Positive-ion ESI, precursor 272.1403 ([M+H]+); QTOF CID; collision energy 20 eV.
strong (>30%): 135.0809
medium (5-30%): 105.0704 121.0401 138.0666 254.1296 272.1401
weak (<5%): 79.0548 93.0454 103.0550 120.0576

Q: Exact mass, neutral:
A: 271.1321
Q: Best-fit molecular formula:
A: C15H17N3O2
Q: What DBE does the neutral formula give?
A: 9
Q: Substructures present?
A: amide; methoxy; benzene ring
Q: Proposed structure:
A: COc1cccc(CCNC(=O)c2cnc(C)cn2)c1
